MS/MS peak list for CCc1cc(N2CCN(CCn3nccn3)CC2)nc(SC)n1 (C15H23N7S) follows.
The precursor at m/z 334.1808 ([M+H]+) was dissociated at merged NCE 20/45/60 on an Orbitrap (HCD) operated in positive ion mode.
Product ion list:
ions = [
    (70.0650,12,"C4H8N+"),
    (139.0978,5,"C6H11N4+"),
    (148.0868,4,"C8H10N3+"),
    (150.1025,13,"C8H12N3+"),
    (176.1182,11,"C10H14N3+"),
    (180.0590,6,"C8H10N3S+"),
    (181.0667,3,"C8H11N3S+"),
    (182.0746,3,"C8H12N3S+"),
    (196.0902,82,"C9H14N3S+"),
    (206.0746,3,"C10H12N3S+"),
    (222.1059,39,"C11H16N3S+"),
    (334.1807,100,"C15H24N7S+")
]
